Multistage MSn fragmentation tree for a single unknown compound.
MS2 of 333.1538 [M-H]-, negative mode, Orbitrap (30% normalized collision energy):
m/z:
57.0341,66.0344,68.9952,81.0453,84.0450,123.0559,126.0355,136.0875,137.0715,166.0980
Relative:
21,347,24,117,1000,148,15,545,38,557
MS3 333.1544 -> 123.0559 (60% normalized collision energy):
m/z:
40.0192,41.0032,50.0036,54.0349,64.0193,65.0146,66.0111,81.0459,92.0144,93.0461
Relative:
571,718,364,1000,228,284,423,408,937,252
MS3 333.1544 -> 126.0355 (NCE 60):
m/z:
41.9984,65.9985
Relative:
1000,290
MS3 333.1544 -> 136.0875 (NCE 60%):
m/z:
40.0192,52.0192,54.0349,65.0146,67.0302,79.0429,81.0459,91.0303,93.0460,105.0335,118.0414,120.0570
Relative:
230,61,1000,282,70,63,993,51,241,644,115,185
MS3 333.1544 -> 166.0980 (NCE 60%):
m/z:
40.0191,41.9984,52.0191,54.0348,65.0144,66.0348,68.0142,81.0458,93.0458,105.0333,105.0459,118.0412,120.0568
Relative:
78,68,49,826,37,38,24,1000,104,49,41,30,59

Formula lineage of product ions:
C14H20F3N4O2- -(C8H13F3N2O)-> C6H7N2O-
C14H20F3N4O2- -(C7H10F3NO2)-> C7H10N3-
C14H20F3N4O2- -(C6H8F3NO)-> C8H12N3O-
Formula	C14H21F3N4O2
Name	2-(1-methyl-1H-pyrazol-5-yl)-N-[(2S)-1,1,1-trifluoro-3-methylbutan-2-yl]morpholine-4-carboxamide
Smiles	FC(F)(F)C(NC(=O)N1CCOC(c2ccnn2C)C1)C(C)C
